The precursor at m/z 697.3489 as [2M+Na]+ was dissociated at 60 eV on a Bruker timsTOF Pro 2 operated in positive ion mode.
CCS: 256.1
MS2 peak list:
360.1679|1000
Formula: C20H23N3O2
Precursor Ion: C40H46N6NaO4+
